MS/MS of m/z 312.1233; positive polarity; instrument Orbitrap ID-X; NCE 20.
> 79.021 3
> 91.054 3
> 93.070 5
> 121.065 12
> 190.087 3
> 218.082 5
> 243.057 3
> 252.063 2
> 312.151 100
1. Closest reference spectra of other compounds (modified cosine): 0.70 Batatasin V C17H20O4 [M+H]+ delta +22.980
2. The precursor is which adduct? [M+H-H2O]+
3. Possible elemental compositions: C18H19NO5 (+0.8 ppm), C11H19N7O3S (-1.3 ppm), C19H15N5O (-3.3 ppm), C11H22ClF2N5S (+4.1 ppm); 23 CHNOPSFCl formulas within 5 ppm
4. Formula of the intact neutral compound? C18H19NO5
5. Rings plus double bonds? 10
